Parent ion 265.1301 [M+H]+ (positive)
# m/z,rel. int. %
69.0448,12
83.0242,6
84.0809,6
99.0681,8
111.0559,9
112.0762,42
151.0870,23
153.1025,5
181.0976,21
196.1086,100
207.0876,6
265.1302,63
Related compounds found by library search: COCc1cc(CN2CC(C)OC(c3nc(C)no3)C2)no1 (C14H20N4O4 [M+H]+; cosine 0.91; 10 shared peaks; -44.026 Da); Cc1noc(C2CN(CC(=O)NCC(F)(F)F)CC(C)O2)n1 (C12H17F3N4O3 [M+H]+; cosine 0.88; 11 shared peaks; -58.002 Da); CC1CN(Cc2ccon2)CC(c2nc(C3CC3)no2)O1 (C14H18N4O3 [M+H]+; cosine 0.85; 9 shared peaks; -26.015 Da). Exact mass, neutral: 264.1222. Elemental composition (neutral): C12H16N4O3. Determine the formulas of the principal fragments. 196.1086 C9H14N3O2+, 151.0870 C8H11N2O+, 112.0762 C6H10NO+. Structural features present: tertiary amine, morpholine. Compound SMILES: C1C(C)OC(c2nc(C)no2)CN1Cc1ccon1. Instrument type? Bruker timsTOF Pro 2. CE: 20/40/60 eV combined. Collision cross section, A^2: 155.0.
